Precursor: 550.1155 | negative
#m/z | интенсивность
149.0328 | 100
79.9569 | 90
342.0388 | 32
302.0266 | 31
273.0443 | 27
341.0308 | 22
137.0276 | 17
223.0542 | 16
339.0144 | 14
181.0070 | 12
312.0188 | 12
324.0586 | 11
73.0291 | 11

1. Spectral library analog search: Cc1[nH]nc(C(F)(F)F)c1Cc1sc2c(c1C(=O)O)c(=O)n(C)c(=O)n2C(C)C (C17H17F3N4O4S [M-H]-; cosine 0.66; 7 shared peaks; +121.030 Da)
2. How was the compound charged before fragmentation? [M+Cl]-
3. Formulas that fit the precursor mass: C21H24F3N5O5S (+2.1 ppm), C19H27ClN7O6P (+2.3 ppm), C20H26FN5O8S (-4.9 ppm); 224 CHNOPSFCl formulas within 5 ppm
4. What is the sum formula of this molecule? C21H24F3N5O5S
5. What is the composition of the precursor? C21H24ClF3N5O5S-
6. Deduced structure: c12c(C(=O)N3CC(C)(O)CO3)c(Cc3c(C(F)(F)F)n[nH]c3C)sc1n(C(C)C)c(=O)n(C)c2=O
7. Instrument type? Orbitrap ID-X
8. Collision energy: 60% (normalized)
